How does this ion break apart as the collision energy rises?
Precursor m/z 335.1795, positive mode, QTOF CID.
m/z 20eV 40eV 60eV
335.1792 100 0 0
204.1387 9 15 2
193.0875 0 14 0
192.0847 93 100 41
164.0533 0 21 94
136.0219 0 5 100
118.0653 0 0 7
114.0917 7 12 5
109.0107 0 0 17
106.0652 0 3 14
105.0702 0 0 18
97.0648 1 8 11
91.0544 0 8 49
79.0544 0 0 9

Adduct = [M+H]+
Formula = C18H26N2O2S
Smiles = C1CN(C(C(=O)NC(C)C2CCCO2)c2ccccc2)CCS1
